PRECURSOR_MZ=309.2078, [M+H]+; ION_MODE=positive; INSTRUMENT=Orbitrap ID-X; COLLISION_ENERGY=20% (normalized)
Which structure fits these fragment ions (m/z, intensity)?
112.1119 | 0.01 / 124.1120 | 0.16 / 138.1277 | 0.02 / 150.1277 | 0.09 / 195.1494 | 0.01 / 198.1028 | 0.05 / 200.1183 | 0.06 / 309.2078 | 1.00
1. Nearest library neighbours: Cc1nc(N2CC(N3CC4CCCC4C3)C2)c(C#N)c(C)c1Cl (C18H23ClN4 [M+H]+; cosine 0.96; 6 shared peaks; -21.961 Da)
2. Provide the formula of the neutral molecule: C19H24N4
3. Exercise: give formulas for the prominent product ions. 200.1183 C12H14N3+; 198.1028 C12H12N3+; 150.1277 C10H16N+; 124.1120 C8H14N+
4. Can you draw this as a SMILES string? N#Cc1cc2c(nc1N1CC(N3CC4CCCC4C3)C1)CCC2
